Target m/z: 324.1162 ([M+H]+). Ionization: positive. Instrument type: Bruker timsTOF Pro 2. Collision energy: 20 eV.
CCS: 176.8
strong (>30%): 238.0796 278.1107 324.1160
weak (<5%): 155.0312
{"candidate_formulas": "C15H15F2N3O3 (+2.4 ppm), C10H15F6N3O2 (+6.4 ppm), C10H13F4N7O (-8.8 ppm); 55 CHNOPSFCl formulas within 10 ppm", "formula": "C15H15F2N3O3", "fragments": "278.1107 C14H14F2N3O+; 238.0796 C11H10F2N3O+; 155.0312 C8H5F2O+", "neutral_losses": "CH2O2 (formic acid (or H2O + CO)) to 278.1107", "smiles": "Cc1cc(F)c(C(=O)Nc2cnn(C(C)(C)C(=O)O)c2)cc1F"}
